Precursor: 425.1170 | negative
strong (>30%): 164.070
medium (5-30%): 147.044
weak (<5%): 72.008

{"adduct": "[M-H]-", "candidate_formulas": "C11H26F3N6O2PS2 (-1.3 ppm), C22H22N2O5S (-1.6 ppm), C10H17ClF6N10 (+2.9 ppm); 124 CHNOPSFCl formulas within 5 ppm", "formula": "C22H22N2O5S", "precursor_ion": "C22H21N2O5S-", "smiles": "COc1cccc(-c2nc(CC(=O)NC(Cc3ccccc3)C(=O)O)cs2)c1OC", "instrument": "Orbitrap ID-X", "collision_energy": "NCE 30%"}
